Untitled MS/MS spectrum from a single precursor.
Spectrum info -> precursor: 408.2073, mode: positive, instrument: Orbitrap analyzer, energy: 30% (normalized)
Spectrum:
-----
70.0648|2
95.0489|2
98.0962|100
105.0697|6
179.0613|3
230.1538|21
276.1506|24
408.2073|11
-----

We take [M+H]+, so the intact neutral weighs 408.2073 - 1.0073 = 407.2000 Da.
Of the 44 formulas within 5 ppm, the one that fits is C24H26FN3O2 (-2.2 ppm, RDBE 13).
With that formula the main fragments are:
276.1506 C15H19FN3O+, loss of C9H8O
230.1538 C15H20NO+, loss of C9H7FN2O
179.0613 C9H8FN2O+, loss of C15H19NO
105.0697 C8H9+, loss of C16H18FN3O2
98.0962 C6H12N+, loss of C18H15FN2O2
Pretty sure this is Cc1cccc(CC(=O)N2CCC(Cn3c(C)nc4cc(F)ccc4c3=O)CC2)c1 - formula checks out as C24H26FN3O2.
Heads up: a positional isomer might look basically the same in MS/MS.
